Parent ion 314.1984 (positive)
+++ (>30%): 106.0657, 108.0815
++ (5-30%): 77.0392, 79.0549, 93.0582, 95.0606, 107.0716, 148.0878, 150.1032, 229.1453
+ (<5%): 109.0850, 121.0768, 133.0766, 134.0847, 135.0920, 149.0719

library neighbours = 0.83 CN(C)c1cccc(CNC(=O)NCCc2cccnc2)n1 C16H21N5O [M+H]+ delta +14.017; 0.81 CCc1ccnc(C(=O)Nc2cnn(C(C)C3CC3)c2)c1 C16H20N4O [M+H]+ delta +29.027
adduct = [M+H]+
neutral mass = 313.1903
formula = C17H23N5O
fragments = 148.0878 C8H10N3+, 108.0815 C7H10N+, 106.0657 C7H8N+, 95.0606 C5H7N2+, 77.0392 C6H5+
groups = amide, tertiary amine, pyridine, pyrrolidine, pyrazole
smiles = C(c1cncc(C)c1)N1CC(C(=O)NC)C(c2cnn(C)c2)C1
instrument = Bruker timsTOF Pro 2
collision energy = 40 eV
ccs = 180.5
